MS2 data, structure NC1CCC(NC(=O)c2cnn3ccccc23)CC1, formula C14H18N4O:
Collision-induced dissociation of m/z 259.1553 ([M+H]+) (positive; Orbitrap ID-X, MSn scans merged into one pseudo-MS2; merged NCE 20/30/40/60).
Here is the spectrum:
145.0395/1.00
90.0338/0.32
242.1287/0.27
117.0446/0.18
63.0229/0.17
259.1551/0.08
81.0696/0.08
135.0551/0.08
96.0444/0.06
64.0181/0.06
162.0661/0.04
78.0338/0.04
81.0334/0.04
79.0539/0.04
119.0603/0.02
51.0230/0.02
